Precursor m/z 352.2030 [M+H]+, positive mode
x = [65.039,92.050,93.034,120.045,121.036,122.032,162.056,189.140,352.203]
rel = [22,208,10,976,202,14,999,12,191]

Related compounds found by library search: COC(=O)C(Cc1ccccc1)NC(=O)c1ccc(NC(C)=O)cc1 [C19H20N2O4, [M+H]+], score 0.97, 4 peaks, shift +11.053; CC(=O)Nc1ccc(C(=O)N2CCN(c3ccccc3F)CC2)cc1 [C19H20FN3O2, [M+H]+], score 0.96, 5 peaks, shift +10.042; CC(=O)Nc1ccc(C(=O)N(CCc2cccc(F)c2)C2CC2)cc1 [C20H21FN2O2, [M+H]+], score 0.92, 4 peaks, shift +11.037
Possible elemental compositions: C13H27ClFN7O (+2.2 ppm), C11H26FN9OS (-2.2 ppm), C21H25N3O2 (+3.0 ppm), C16H31FNO4P (-5.0 ppm), C10H25N9O5 (-6.1 ppm); 32 CHNOPSFCl formulas within 10 ppm
Which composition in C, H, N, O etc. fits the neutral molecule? C21H25N3O2
Annotate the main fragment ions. 162.056 C9H8NO2+, 120.045 C7H6NO+, 92.050 C6H6N+
Anyone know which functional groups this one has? amide; aniline nitrogen; benzene ring; piperazine
Propose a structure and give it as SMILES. C1CN(C(=O)c2ccc(NC(C)=O)cc2)CCN1c1cccc(C)c1C
Annotated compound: N-{4-[4-(2,3-dimethylphenyl)piperazine-1-carbonyl]phenyl}acetamide
MS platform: Bruker timsTOF Pro 2
Energy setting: stepped 20/40/60 eV
CCS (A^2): 195.8
